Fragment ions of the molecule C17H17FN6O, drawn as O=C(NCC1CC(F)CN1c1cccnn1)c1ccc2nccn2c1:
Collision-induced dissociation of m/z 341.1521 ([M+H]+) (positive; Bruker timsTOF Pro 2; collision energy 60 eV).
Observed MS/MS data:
peak_mz	80.0502	90.0345	117.0457	119.0608	120.0583	132.0593	134.0723	145.0407	160.0881	162.0673	180.0942
I(rel)	22	137	1000	39	34	40	24	480	408	78	193
annotation	-	-	-	C7H7N2+	-	-	-	C8H5N2O+	-	C8H8N3O+	C9H11FN3+
Ion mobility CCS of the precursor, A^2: 181.0
